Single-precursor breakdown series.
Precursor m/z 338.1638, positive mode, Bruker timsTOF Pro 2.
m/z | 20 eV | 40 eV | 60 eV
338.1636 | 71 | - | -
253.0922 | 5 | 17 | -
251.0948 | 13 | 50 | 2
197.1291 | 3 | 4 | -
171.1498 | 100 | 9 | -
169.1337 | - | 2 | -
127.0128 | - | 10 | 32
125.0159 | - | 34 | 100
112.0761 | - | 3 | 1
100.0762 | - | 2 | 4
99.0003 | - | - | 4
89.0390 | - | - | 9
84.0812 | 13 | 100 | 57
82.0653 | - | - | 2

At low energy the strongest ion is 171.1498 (C9H19N2O+), but at high energy 125.0159 (C7H6Cl+) outgrows it.
- Selected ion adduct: [M+H]+
- What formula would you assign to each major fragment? 251.0948 C13H16ClN2O+; 171.1498 C9H19N2O+; 125.0159 C7H6Cl+; 84.0812 C5H10N+
- Deduce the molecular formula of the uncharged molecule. C17H24ClN3O2
- Enter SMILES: O=C(NCc1cccc(Cl)c1)N1CCCC1CN1CCOCC1
- Identify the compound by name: N-[(3-chlorophenyl)methyl]-2-[(morpholin-4-yl)methyl]pyrrolidine-1-carboxamide
